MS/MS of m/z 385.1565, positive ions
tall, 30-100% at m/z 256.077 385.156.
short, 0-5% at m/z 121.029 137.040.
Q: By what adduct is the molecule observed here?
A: [M+H]+
Q: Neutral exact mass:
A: 384.1485
Q: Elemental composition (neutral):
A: C21H21FN2O4
Q: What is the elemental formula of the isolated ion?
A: C21H22FN2O4+
Q: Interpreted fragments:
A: 256.077 C15H11FNO2+
Q: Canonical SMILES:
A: OC(=O)C1CCN(C(=O)c2ccc(NC(=O)c3cc(C)cc(F)c3)cc2)CC1
Q: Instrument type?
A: Bruker timsTOF Pro 2
Q: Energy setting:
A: 20 eV
Q: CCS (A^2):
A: 204.3
